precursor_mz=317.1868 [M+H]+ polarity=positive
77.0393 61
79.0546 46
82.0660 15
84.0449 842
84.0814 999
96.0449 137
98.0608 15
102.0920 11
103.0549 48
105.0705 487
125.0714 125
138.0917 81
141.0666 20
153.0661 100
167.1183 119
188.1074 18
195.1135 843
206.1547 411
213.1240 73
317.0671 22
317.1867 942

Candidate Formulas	C15H25FN2O4 (-1.0 ppm), C18H24N2O3 (+2.6 ppm), C15H28ClF3O (+4.6 ppm), C13H24F4N2O2 (+6.7 ppm); 24 CHNOPSFCl formulas within 10 ppm
Formula	C18H24N2O3
Fragments	206.1547 C13H20NO+, 195.1135 C10H15N2O2+, 105.0705 C8H9+, 84.0814 C5H10N+, 84.0449 C4H6NO+
Diagnostic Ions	84.0814 = tetrahydropyridinium (piperidine type), 77.0393 = phenyl
Smiles	C(=O)(C1CCC(=O)N1)N1CCC(OCCc2ccccc2)CC1
Name	(5R)-5-[4-(2-phenylethoxy)piperidine-1-carbonyl]pyrrolidin-2-one
Instrument	Bruker timsTOF Pro 2
Collision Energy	20/40/60 eV combined
Ccs	170.5
